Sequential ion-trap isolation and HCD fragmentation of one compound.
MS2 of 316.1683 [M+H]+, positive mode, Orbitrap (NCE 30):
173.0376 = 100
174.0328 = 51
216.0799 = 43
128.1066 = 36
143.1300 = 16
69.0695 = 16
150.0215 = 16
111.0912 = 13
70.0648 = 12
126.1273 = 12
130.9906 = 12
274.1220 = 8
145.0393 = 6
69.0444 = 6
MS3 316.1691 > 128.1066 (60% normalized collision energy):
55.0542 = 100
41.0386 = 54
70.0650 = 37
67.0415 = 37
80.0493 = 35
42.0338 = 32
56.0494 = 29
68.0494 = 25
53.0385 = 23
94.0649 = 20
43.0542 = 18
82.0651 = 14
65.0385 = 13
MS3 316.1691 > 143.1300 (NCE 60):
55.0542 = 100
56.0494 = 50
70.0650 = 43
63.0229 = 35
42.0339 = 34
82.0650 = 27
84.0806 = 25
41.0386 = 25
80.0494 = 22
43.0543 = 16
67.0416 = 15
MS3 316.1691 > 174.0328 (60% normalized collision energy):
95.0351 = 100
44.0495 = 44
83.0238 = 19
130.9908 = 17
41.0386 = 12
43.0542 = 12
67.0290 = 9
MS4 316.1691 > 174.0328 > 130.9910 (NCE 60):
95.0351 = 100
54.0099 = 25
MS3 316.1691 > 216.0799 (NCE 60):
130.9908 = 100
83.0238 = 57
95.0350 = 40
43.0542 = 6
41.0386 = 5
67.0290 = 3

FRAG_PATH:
C14H26N3O3S+ -(C7H12N2O2S)-> C7H14NO+
C14H26N3O3S+ -(C6H9N2O2S)-> C8H17NO+
C14H26N3O3S+ -(C9H18O)-> C5H8N3O2S+ -(C2H5N)-> C3H3N2O2S+
C14H26N3O3S+ -(C6H12O)-> C8H14N3O2S+
{"formula": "C14H25N3O3S", "smiles": "CC(C)C1CN(S(=O)(=O)c2cnn(C(C)C)c2)CCCO1"}
